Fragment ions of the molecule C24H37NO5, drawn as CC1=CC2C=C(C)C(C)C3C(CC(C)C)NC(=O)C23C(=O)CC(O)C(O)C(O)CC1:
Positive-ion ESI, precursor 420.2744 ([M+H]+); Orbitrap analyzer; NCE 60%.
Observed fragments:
96.0442 100 C5H6NO+
138.0913 64
166.0864 20
206.1180 13
95.0853 11
119.0854 10
107.0853 10 C8H11+
93.0697 9
105.0697 9
95.0489 7 C6H7O+
81.0696 6 C6H9+
55.0540 6 C4H7+
91.0540 5
67.0540 5 C5H7+
140.1071 5
84.0805 4 C5H10N+
